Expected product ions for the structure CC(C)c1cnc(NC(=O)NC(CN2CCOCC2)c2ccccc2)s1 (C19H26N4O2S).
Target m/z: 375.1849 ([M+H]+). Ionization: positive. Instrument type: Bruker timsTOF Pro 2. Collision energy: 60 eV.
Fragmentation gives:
S, > 30 %: 190.1231 [C12H16NO+], 169.0434 [C7H9N2OS+], 105.0705 [C8H9+], 143.0643 [C6H11N2S+], 91.0550 [C7H7+], 154.0199 [C6H6N2OS+], 128.0500 [C9H6N+]
M, 5–30 %: 117.0705 [C9H9+]
